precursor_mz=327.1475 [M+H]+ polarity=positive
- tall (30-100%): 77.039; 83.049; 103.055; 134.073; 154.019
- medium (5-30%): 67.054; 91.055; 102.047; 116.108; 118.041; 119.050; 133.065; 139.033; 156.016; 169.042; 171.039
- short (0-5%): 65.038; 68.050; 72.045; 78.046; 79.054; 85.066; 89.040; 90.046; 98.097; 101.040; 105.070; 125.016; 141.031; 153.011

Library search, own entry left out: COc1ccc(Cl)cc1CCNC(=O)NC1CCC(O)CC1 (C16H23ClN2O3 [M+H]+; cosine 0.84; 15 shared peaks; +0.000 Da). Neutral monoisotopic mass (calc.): 326.1397. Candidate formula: C16H23ClN2O3. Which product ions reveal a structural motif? 91.055 = benzyl/tropylium; 77.039 = phenyl. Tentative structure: COc1ccc(Cl)cc1CCNC(=O)N(C)CC1CCOC1. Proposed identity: 1-[2-(5-chloro-2-methoxyphenyl)ethyl]-3-methyl-3-[(oxolan-3-yl)methyl]urea. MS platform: Bruker timsTOF Pro 2. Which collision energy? 60 eV. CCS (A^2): 171.9.
